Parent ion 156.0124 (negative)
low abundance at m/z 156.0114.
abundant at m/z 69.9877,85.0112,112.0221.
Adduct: [M-H]-
Candidate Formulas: C6H7NO2S (-0.5 ppm), C4HF2N5 (-2.1 ppm)
Formula: C6H7NO2S
Fragments: 112.0221 C5H6NS-
Smiles: CCc1ncsc1C(=O)O
Instrument: Orbitrap ID-X
Collision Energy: NCE 15/20/60 merged
